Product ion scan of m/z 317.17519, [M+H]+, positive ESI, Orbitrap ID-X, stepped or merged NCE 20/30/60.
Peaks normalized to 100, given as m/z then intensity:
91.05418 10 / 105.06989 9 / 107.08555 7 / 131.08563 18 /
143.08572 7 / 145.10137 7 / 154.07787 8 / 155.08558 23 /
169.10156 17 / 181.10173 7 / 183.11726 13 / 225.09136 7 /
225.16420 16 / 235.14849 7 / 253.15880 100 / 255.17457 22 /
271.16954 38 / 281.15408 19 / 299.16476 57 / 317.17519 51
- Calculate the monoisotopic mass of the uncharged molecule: 316.1675
- PRECURSOR_FORMULA: C19H25O4+
- Peak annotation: 299.16476 C19H23O3+, 281.15408 C19H21O2+, 271.16954 C18H23O2+, 255.17457 C18H23O+, 253.15880 C18H21O+, 169.10156 C13H13+, 155.08558 C12H11+, 131.08563 C10H11+
- Which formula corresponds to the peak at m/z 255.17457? C18H23O+
- List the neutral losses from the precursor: H2O (water) to 299.16476, H4O2 (two waters) to 281.15408, CH2O2 (formic acid (or H2O + CO)) to 271.16954
- So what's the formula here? C19H24O4
- Degrees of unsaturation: 8
- Which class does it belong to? Carboxylic acids and derivatives / Dicarboxylic acids and derivatives
- Detected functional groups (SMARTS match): lactone, alcohol
- Compound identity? 11a-Hydroxy-4,4,9-trimethyl-9-vinyl-1,2,3,4,9,10,11,11a-octahydrodibenzo[c,e]oxepine-5,7-dione
- Proposed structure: C=CC1(C)C=C2C(=O)OC(=O)C3=C(CCCC3(C)C)C2(O)CC1
